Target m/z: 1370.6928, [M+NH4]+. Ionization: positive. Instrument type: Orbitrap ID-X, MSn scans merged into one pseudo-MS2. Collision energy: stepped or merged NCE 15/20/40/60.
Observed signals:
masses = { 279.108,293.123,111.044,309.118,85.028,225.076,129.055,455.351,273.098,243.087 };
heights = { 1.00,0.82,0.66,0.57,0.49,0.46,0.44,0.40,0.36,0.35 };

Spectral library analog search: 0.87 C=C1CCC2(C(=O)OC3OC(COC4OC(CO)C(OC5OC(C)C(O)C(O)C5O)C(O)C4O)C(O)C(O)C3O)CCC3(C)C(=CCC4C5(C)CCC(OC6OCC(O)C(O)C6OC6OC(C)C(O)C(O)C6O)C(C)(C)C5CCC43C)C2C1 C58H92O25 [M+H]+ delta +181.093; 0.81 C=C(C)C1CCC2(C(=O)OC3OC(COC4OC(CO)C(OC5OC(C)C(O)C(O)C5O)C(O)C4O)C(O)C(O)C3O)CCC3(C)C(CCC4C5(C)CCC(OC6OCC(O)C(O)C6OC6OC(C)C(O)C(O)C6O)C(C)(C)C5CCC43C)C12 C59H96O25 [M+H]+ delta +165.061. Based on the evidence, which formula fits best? C64H104O30. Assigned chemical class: Lipids and lipid-like molecules > Prenol lipids > Terpene glycosides. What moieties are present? ester; alcohol; glycoside. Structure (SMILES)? CC1OC(OC2C(OC3CCC4(C)C(CCC5(C)C4CC=C4C6CC(C)(C)CCC6(C(=O)OC6OCC(O)C(O)C6OC6OC(C)C(OC7OC(CO)C(O)C(O)C7O)C(O)C6O)C(O)CC45C)C3(C)C)OC(CO)C(OC3OCC(O)C(O)C3O)C2O)C(O)C(O)C1O. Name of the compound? Helianthoside 2.
